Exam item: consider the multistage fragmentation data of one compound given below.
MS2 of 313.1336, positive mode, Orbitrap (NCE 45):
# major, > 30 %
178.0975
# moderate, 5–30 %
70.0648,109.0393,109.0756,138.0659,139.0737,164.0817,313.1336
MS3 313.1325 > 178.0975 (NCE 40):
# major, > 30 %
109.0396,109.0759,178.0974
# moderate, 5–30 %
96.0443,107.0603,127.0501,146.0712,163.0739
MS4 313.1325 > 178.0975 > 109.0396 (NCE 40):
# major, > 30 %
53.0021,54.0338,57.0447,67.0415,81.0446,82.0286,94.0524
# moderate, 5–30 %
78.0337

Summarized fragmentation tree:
C13H21N4O3S+ -(C4H9NO2S)-> C9H12N3O+ -(C4H7N)-> C5H5N2O+
Adduct	[M+H]+
Formula	C13H20N4O3S
Smiles	COc1ccnc(N2CCC(N(C)S(=O)(=O)C3CC3)C2)n1
